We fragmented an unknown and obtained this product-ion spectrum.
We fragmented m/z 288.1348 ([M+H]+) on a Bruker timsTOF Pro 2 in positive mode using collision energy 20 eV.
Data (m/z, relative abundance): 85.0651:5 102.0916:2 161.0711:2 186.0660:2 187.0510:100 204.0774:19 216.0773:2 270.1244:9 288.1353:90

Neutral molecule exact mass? 287.1270. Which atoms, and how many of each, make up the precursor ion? C15H18N3O3+. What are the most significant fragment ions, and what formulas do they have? 270.1244 C15H16N3O2+; 204.0774 C10H10N3O2+; 187.0510 C10H7N2O2+; 85.0651 C5H9O+. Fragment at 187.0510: C10H7N2O2+. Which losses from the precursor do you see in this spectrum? H2O (water) to 270.1244. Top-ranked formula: C15H17N3O3. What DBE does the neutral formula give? 9. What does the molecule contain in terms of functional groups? amide, phenol, benzene ring, pyrazole. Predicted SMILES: O=C(NCC1CCCO1)c1nn(-c2ccccc2)cc1O.
